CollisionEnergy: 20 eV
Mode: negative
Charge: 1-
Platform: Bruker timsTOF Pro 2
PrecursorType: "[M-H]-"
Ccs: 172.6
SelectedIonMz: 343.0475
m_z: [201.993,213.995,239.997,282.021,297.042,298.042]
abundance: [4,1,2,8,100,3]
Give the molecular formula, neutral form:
C14H18BrFN2O2
Library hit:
1-[(3-bromo-4-fluorophenyl)methyl]-2-(methoxymethyl)pyrrolidine-2-carboxamide
Best-matching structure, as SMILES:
COCC1(C(N)=O)CCCN1Cc1ccc(F)c(Br)c1
